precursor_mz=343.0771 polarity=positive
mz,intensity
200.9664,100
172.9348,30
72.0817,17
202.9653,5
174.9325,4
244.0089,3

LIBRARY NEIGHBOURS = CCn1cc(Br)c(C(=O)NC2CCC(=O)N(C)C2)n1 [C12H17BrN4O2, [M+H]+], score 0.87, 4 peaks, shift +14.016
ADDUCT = [M+H]+
FORMULA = C13H19BrN4O2
SMILES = CCn1ncc(Br)c1C(=O)NC(C)C(=O)N1CCCC1
INSTRUMENT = Bruker timsTOF Pro 2
COLLISION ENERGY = 40 eV
CCS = 171.9
